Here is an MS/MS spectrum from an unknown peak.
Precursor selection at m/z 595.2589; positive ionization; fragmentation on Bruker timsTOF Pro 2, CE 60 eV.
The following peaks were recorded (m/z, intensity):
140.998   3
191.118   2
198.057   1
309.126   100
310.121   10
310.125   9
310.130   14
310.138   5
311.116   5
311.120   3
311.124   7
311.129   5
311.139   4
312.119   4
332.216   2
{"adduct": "[2M+Na]+", "neutral_mass": "286.1351", "precursor_ion": "C26H44N4NaO6S2+", "formula": "C13H22N2O3S", "rdbe": "4", "groups": "sulfone, urea", "smiles": "O=C(NCCC1=CCCCC1)NC1CCS(=O)(=O)C1"}
